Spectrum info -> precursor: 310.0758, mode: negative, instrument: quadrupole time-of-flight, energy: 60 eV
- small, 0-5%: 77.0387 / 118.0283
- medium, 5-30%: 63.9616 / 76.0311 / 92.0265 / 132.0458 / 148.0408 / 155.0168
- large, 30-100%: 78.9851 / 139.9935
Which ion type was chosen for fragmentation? [M-H]-
What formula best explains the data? C14H17NO5S
Library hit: 1-(4-methanesulfonylbenzoyl)-3-methylpyrrolidine-3-carboxylic acid
Suggested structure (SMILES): CS(=O)(=O)c1ccc(C(=O)N2CCC(C)(C(=O)O)C2)cc1
